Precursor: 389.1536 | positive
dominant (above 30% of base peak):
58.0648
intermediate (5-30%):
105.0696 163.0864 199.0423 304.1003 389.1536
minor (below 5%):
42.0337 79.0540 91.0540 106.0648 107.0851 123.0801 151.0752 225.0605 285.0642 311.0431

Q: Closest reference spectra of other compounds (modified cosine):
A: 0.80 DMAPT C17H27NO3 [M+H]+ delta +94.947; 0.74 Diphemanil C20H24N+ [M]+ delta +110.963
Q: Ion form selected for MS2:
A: [M+H]+
Q: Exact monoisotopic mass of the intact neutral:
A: 388.1457
Q: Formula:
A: C20H24N2O4S
Q: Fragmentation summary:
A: 304.1003 C16H18NO3S+, 199.0423 C9H11O3S+, 163.0864 C9H11N2O+, 105.0696 C8H9+, 91.0540 C7H7+, 79.0540 C6H7+, 58.0648 C3H8N+
Q: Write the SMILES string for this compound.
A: COc1c(C)cc(S(=O)(=O)Nc2ccc(CC(=O)NC3CC3)cc2)cc1C
Q: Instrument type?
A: Orbitrap ID-X, MSn scans merged into one pseudo-MS2
Q: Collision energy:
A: merged NCE 15/20/40/60
